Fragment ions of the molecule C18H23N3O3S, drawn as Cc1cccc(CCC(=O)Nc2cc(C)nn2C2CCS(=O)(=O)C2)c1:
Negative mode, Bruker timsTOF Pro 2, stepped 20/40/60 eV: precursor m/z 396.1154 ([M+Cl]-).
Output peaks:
- 360.140 (16) = C18H22N3O3S-
- 242.130 (100) = C14H16N3O-
- 145.063 (7)
- 123.043 (3)
- 96.057 (71) = C4H6N3-
